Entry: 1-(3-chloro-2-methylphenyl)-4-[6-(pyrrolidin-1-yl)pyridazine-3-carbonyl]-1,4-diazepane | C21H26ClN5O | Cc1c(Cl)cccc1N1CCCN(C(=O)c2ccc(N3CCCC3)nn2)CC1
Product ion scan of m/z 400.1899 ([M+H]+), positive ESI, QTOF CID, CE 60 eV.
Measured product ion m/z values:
m/z 223.0638, 20 | 222.0926, 8 | 182.0739, 8 | 176.0822, 50 | 168.0579, 13 | 154.0423, 22 | 152.0263, 10 | 150.1022, 11 | 148.0770, 68 | 146.0960, 8 | 131.0607, 19 | 121.0804, 16 | 120.0813, 100 | 118.0654, 13 | 104.0498, 11 | 92.0508, 10 | 91.0547, 15 | 81.0455, 8 | 78.0341, 12 | 77.0391, 18
CCS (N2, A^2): 191.1
